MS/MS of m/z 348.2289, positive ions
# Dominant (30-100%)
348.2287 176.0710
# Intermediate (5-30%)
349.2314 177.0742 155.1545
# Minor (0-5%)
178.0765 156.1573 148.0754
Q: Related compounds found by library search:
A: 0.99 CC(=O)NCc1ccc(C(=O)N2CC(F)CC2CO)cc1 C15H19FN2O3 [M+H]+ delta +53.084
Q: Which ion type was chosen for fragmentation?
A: [M+H]+
Q: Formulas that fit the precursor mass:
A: C19H29N3O3 (+2.1 ppm), C18H34ClNO3 (-3.2 ppm), C14H27F2N7O (-8.3 ppm); 20 CHNOPSFCl formulas within 10 ppm
Q: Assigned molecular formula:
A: C19H29N3O3
Q: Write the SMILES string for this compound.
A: CC1CN(CC(C)(C)O)CCN1C(=O)c1ccc2c(c1)N(C)CCO2
Q: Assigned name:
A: 2-methyl-1-[3-methyl-4-(4-methyl-3,4-dihydro-2H-1,4-benzoxazine-6-carbonyl)piperazin-1-yl]propan-2-ol
Q: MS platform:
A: Bruker timsTOF Pro 2
Q: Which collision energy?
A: 20 eV
Q: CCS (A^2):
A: 191.8
